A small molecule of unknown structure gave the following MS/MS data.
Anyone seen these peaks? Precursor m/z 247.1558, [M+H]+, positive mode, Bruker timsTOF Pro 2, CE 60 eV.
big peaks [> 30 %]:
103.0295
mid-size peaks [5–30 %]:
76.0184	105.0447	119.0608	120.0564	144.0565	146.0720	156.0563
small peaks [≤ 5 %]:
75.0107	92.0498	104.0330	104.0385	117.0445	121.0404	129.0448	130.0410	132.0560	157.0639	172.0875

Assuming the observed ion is [M+H]+, M is 247.1558 - 1.0073 = 246.1485 Da.
10 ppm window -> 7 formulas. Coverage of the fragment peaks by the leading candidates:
C13H18N4O +1.9 ppm, 94%
C11H23N2O2P -4.8 ppm, 23%
C12H23ClN2O -5.6 ppm, 11%
Best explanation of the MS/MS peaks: C13H18N4O (+1.9 ppm, RDBE 7).
Given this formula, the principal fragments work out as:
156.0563 C9H6N3+, loss of C4H13NO
146.0720 C8H8N3+, loss of C5H11NO
144.0565 C8H6N3+, loss of C5H13NO
120.0564 C6H6N3+, loss of C7H13NO
119.0608 C7H7N2+, loss of C6H12N2O
103.0295 C6H3N2+, loss of C7H16N2O
76.0184 C5H2N+, loss of C8H17N3O
Rough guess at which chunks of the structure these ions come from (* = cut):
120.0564 *N(*)c1ccc(C#N)cn1
103.0295 *c1ccc(C#N)cn1
76.0184 *c1ccc(*)nc1
Thus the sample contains 6-[4-(2-methoxyethyl)piperazin-1-yl]pyridine-3-carbonitrile (C13H18N4O), drawn as COCCN1CCN(c2ccc(C#N)cn2)CC1.
